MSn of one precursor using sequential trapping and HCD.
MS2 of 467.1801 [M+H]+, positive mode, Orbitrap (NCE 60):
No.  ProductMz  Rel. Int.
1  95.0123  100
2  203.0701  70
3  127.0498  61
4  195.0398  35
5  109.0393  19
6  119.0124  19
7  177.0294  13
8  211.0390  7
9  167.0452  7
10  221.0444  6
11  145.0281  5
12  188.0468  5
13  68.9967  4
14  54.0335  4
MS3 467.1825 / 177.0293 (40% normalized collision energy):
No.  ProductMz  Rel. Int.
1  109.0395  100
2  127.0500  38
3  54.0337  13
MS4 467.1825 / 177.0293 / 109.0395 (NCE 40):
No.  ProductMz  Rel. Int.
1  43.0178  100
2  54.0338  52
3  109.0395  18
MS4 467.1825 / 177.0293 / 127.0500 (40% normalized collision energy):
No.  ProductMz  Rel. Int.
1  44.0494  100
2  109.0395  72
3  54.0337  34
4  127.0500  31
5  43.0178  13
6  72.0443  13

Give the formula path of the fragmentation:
C25H27N2O7+, minus C17H22O4 gives C8H5N2O3+, minus C3O2 gives C5H5N2O+
- Molecular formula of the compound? C25H26N2O7
- Can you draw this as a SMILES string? COc1cc(C2C(C(=O)c3ccco3)=C(O)C(=O)N2c2cc(C)on2)ccc1OCCC(C)C
